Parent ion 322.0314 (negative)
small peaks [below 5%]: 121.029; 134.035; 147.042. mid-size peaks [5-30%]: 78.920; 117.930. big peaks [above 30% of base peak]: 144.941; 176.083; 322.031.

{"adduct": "[M-H]-", "neutral_mass": "323.0382", "formula": "C12H14BrN5O", "precursor_ion": "C12H13BrN5O-", "smiles": "O=C(Nc1cc(C2CCCC2)[nH]n1)c1[nH]ncc1Br", "instrument": "Bruker timsTOF Pro 2", "collision_energy": "stepped 20/40/60 eV", "ccs": "169.9"}
